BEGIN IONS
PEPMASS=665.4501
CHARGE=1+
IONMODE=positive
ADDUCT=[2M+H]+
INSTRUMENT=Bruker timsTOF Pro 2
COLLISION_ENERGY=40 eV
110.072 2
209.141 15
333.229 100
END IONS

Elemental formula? C18H28N4O2
Structure, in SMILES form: N1(C(=O)C2CCCCCC2)CC(OC)CC1c1nnc2n1CCC2
